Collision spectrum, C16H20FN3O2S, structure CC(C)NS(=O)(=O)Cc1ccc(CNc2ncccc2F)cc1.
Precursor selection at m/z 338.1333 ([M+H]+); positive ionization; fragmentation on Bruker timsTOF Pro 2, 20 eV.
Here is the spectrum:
**TALL, over 30%** 215.0989 [C13H12FN2+], 338.1341 [C16H21FN3O2S+]
**MEDIUM, 5 to 30%** 226.0908 [C11H16NO2S+]
**SHORT, up to 5%** 105.0712
Ion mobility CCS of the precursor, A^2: 173.9
